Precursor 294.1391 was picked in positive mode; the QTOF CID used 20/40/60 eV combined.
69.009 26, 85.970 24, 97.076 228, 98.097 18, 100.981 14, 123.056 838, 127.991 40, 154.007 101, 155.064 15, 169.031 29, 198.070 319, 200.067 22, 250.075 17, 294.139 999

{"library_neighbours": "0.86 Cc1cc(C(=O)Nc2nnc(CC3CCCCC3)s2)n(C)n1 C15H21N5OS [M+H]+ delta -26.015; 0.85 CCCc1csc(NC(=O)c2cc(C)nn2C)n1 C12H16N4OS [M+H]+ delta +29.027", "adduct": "[M+H]+", "formula": "C13H19N5OS", "rdbe": "7", "smiles": "CCC(CC)c1nnc(NC(=O)c2cc(C)nn2C)s1"}
